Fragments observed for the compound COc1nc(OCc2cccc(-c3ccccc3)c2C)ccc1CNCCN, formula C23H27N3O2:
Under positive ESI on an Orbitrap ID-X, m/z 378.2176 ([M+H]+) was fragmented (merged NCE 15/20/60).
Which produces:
strong (>30%): 181.101 166.078
medium (5-30%): 318.149 165.070
weak (<5%): 179.086 153.070
